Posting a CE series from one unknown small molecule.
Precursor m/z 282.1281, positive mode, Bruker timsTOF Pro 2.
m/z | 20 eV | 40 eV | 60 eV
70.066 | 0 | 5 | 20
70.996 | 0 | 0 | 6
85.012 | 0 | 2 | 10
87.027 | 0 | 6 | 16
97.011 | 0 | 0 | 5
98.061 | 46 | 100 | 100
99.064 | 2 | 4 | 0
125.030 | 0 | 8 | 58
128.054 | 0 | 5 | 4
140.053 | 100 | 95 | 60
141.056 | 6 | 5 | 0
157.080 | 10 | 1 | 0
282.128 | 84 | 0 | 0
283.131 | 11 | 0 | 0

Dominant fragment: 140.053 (C7H10NS+) at low energy, 98.061 (C5H8NO+) at high energy.
Which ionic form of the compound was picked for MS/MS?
[M+H]+
Which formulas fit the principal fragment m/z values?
157.080 C7H13N2S+, 140.053 C7H10NS+, 125.030 C6H7NS+, 98.061 C5H8NO+, 70.066 C4H8N+
Molecular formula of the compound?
C13H19N3O2S
Structure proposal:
CCc1cnc(CCNC(=O)C2CCC(=O)N2C)s1
